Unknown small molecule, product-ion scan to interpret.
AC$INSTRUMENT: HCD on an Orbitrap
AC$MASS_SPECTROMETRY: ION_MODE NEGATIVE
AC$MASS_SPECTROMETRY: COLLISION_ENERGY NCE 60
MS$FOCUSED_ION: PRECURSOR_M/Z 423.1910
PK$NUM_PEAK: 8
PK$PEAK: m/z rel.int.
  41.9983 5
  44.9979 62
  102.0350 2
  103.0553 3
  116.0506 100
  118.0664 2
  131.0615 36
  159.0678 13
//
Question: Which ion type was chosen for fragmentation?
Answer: [M+HCOO]-
Question: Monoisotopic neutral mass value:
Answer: 378.1917
Question: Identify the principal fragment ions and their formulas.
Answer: 159.0678 C8H7N4-, 131.0615 C8H7N2-, 41.9983 CNO-
Question: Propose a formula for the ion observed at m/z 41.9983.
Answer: CNO-
Question: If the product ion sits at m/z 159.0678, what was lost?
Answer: C12H16N4O3
Question: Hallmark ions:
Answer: 41.9983 = cyanate
Question: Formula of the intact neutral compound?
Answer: C19H22N8O
Question: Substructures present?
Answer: amide; aniline nitrogen; benzene ring; piperidine
Question: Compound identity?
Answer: 2-[5-(4-methylphenyl)-2H-1,2,3,4-tetrazol-2-yl]-N-[1-(pyridazin-3-yl)piperidin-3-yl]acetamide
Question: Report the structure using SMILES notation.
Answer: C(C(=O)NC1CCCN(c2cccnn2)C1)n1nnc(-c2ccc(C)cc2)n1
